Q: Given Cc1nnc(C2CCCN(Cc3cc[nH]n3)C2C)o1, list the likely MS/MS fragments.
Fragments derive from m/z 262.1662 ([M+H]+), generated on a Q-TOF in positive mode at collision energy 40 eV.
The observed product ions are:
Peak m/z | 81.0454 | 97.0765 | 123.0929 | 138.1033 | 139.0876 | 140.1190 | 165.1034 | 182.1294
height | 338 | 23 | 27 | 61 | 1000 | 58 | 41 | 33
Ion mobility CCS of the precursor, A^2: 158.7
